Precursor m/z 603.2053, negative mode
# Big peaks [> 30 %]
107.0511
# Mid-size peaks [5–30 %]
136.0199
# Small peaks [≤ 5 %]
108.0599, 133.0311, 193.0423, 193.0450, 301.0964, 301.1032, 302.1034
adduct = [2M-H]-
neutral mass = 302.1067
formula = C16H15FN2O3
fragments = 136.0199 C7H3FNO-
smiles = CNC(=O)c1cc(NC(=O)Cc2cccc(O)c2)ccc1F
name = 2-fluoro-5-[2-(3-hydroxyphenyl)acetamido]-N-methylbenzamide
instrument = Bruker timsTOF Pro 2
collision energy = 60 eV
ccs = 231.6
